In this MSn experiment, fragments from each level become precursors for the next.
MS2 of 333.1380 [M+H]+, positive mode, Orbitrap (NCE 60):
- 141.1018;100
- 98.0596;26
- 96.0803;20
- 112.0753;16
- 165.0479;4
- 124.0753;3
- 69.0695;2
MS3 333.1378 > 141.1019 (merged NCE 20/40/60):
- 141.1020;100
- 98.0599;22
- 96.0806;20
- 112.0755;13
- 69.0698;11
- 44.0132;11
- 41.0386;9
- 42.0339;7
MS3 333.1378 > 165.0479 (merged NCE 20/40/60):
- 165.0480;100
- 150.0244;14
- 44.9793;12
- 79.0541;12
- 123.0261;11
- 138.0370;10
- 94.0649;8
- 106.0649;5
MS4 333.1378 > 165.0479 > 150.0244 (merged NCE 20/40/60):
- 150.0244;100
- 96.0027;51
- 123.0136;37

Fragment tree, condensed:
C16H21N4O2S+ -(C9H8N2OS)-> C7H13N2O+
C16H21N4O2S+ -(C8H12N2O2)-> C8H9N2S+ -(CH3)-> C7H6N2S+
Formula	C16H20N4O2S
Smiles	Cc1ccc2nc(NC(=O)CN3CCC(C(N)=O)CC3)sc2c1
Name	1-{2-[(6-methyl-1,3-benzothiazol-2-yl)amino]-2-oxoethyl}piperidine-4-carboxamide
